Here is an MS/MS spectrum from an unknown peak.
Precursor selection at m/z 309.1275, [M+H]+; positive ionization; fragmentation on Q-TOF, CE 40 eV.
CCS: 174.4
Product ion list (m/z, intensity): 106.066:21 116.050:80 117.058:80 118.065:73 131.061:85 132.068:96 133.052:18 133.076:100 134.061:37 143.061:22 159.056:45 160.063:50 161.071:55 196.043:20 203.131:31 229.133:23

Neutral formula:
C15H20N2O3S
Predicted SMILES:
CC(C(=O)Nc1cccc2c1CCN2S(C)(=O)=O)C1CC1
